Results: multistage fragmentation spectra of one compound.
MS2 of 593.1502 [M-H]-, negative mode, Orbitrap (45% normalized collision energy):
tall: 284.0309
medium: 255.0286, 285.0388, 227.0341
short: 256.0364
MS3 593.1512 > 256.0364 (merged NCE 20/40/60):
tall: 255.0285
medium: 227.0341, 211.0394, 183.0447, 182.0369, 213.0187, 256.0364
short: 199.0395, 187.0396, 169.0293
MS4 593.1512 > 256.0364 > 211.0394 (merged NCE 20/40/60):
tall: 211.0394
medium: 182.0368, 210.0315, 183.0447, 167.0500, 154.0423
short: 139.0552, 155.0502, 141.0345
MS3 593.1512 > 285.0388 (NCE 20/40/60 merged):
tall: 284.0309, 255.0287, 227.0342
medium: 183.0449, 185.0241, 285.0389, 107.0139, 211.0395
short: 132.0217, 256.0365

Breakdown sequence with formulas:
C27H29O15- -(C13H21O10)-> C14H8O5- -(CHO2)-> C13H7O3-
C27H29O15- -(C12H20O9)-> C15H9O6-
FORMULA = C27H30O15
CLASS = Phenylpropanoids and polyketides > Flavonoids > Flavonoid glycosides
SMILES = CC1OC(OC2C(Oc3cc(O)c4c(=O)c(O)c(-c5ccc(O)cc5)oc4c3)OC(CO)C(O)C2O)C(O)C(O)C1O
NAME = kaempferol-7-O-hexosyl(1-2)deoxyhexoside
